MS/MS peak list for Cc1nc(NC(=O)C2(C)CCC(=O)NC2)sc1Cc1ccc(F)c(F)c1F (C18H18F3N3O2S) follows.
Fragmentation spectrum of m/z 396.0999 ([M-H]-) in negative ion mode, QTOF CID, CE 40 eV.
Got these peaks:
BEGIN PEAKS
126.056;14 C6H8NO2-
168.993;6
180.078;100
222.990;7
237.028;84
257.036;7 C11H8F3N2S-
263.009;8 C12H5F2N2OS-
305.056;8
325.062;22 C18H11F2N2S-
349.082;10 C17H15F2N2O2S-
376.093;12 C18H16F2N3O2S-
396.099;100 C18H17F3N3O2S-
END PEAKS
